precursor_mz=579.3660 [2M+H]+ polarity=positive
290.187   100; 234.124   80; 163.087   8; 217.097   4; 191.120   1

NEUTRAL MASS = 289.1790
FORMULA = C16H23N3O2
GROUPS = amide; lactam; aniline nitrogen; benzene ring
SMILES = CN1CCC(Nc2ccc(C(=O)NC(C)(C)C)cc2)C1=O
NAME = N-tert-butyl-4-[(1-methyl-2-oxopyrrolidin-3-yl)amino]benzamide
INSTRUMENT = Bruker timsTOF Pro 2
COLLISION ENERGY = 40 eV
CCS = 246.3
